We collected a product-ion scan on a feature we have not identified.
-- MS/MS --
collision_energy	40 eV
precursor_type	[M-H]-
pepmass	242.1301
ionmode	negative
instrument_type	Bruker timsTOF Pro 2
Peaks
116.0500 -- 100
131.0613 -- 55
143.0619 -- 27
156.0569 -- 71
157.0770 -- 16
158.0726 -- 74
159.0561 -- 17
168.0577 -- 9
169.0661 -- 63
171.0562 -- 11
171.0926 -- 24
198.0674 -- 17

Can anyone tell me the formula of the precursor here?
C14H16N3O-
Q: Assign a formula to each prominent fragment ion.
198.0674 C11H8N3O-, 168.0577 C10H6N3-, 158.0726 C9H8N3-, 156.0569 C9H6N3-, 143.0619 C9H7N2-, 131.0613 C8H7N2-
Determine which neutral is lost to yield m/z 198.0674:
C3H8
Based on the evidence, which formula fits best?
C14H17N3O
What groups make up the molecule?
alcohol, aniline nitrogen, benzene ring, pyrimidine
Putative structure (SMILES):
Cc1ccc2ncnc(NC3(C(C)O)CC3)c2c1
